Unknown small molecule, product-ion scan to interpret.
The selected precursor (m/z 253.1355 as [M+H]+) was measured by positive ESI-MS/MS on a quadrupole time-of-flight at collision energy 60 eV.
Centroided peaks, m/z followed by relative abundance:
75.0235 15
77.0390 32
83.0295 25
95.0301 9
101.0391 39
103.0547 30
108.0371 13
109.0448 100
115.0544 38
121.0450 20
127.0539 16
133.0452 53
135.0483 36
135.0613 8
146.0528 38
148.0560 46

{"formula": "C13H17FN2O2", "smiles": "COCC(=O)N1CCNC(c2cccc(F)c2)C1"}
